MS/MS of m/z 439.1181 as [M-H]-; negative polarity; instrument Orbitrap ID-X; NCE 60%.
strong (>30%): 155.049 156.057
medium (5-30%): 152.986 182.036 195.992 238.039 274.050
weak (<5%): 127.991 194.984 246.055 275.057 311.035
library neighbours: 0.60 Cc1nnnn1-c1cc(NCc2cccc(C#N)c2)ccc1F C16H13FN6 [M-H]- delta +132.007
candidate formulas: C15H20F4N6O3S (0.0 ppm), C21H21FN6S2 (+0.1 ppm), C22H21ClN4O4 (+0.6 ppm), C14H22ClF5N4O4 (+0.9 ppm), C12H22ClFN10O3S (-3.6 ppm); 140 CHNOPSFCl formulas within 5 ppm
formula: C22H21ClN4O4
fragments: 195.992 C7H3ClN3O2-; 182.036 C10H4N3O-; 156.057 C9H6N3-
class: N-alkylindoles
groups: carboxylic acid, benzene ring, pyridine, indole, aryl chloride
smiles: CC(C)Oc1ncc(-c2nc(-c3cccc4c3ccn4CCCC(=O)O)no2)cc1Cl
